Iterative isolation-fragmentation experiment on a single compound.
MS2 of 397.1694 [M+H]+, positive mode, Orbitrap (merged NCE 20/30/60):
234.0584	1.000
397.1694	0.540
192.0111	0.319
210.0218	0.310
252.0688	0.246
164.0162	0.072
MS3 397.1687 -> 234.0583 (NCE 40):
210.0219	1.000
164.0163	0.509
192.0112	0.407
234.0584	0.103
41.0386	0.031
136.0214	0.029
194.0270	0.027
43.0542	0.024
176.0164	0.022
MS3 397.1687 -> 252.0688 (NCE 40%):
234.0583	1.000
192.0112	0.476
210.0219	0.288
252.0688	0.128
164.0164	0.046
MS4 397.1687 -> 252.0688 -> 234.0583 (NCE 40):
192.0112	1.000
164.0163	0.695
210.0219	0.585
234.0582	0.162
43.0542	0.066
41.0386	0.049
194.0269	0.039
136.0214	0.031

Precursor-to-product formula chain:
C21H25N4O2S+ -(C9H13N3)-> C12H12NO2S+
Question: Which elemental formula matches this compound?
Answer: C21H24N4O2S
Question: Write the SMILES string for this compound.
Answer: C(CC)n1ccc2sc(C)c(C(=O)N3CCN(c4ccccn4)CC3)c2c1=O
Question: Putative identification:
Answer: 2-METHYL-5-PROPYL-3-[4-(PYRIDIN-2-YL)PIPERAZINE-1-CARBONYL]-4H,5H-THIENO[3,2-C]PYRIDIN-4-ONE
